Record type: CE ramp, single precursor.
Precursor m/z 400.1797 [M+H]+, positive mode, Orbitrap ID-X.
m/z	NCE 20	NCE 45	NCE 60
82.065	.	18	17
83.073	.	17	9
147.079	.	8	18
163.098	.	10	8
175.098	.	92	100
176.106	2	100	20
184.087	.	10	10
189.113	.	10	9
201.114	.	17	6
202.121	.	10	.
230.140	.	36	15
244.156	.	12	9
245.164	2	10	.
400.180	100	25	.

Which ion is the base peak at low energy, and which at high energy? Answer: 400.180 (C20H26N5O2S+) and 175.098 (C9H11N4+), respectively.
1. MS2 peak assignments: 244.156 C13H18N5+; 230.140 C12H16N5+; 201.114 C11H13N4+; 184.087 C11H10N3+; 176.106 C9H12N4+; 175.098 C9H11N4+; 163.098 C8H11N4+; 147.079 C8H9N3+
2. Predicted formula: C20H25N5O2S
3. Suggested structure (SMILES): Cc1cc(N2CCC(N(C)S(=O)(=O)Cc3ccccc3)C2)n2nc(C)cc2n1
